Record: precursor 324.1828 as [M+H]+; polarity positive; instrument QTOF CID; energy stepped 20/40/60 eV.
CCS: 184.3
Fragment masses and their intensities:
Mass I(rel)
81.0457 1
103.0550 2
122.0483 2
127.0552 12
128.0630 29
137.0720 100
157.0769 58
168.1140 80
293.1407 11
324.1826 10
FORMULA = C18H21N5O
SMILES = c1(CN(C)C(=O)c2cc(CC)n(C)n2)cc(-c2ccccc2)[nH]n1
